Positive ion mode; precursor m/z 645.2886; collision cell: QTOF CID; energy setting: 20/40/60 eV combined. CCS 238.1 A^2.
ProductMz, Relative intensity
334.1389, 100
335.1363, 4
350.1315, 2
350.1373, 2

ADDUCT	[2M+Na]+
NEUTRAL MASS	311.1495
FORMULA	C15H17N7O
